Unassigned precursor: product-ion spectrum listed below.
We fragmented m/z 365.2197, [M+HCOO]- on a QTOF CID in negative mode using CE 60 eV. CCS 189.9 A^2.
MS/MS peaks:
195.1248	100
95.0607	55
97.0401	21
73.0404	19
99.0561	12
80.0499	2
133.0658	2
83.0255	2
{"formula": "C17H28N4O2", "smiles": "Cc1c(C(C)NC(=O)CNC(=O)CC2CCCCC2)cnn1C"}
